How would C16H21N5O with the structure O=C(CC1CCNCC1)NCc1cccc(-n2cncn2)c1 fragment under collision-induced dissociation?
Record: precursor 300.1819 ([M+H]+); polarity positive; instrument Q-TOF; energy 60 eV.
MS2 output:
158.0715 715 (C9H8N3+); 131.0600 86; 104.0496 297 (C7H6N+); 89.0387 207 (C7H5+); 83.0489 56 (C5H7O+); 82.0652 1000 (C5H8N+); 80.0498 164 (C5H6N+); 77.0386 177 (C6H5+)
CCS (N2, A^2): 165.8
